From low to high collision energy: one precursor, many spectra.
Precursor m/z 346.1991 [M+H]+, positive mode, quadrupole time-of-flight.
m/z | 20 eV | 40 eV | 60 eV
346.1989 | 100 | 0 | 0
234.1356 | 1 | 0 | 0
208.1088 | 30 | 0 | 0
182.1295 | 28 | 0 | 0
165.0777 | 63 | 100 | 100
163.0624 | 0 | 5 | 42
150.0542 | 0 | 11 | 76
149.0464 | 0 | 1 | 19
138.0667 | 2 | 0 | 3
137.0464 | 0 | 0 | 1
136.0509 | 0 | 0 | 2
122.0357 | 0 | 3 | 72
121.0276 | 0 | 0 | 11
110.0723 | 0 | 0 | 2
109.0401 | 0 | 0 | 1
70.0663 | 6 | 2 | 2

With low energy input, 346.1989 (C16H24N7O2+) is the prominent product ion; with high energy input, 165.0777 (C7H9N4O+) is.
- Major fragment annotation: 208.1088 C10H14N3O2+; 182.1295 C9H16N3O+; 165.0777 C7H9N4O+; 163.0624 C7H7N4O+; 149.0464 C6H5N4O+; 122.0357 C5H4N3O+
- what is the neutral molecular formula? C16H23N7O2
- What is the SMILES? CC(C)c1nc(C2CCCN2C(=O)Nc2cnc(N(C)C)nc2)no1
